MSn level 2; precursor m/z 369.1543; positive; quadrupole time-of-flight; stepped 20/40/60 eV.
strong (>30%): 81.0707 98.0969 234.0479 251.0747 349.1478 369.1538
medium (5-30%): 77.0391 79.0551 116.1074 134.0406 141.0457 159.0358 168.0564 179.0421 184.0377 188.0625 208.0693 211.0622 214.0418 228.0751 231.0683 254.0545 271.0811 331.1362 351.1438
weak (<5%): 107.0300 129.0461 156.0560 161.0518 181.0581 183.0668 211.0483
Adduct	[M+H]+
Neutral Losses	FH (hydrogen fluoride) to 349.1478
Formula	C17H19F3N4O2
Smiles	CC1(C)C(O)CC1NC(=O)Nc1cnn(-c2ccccc2)c1C(F)(F)F
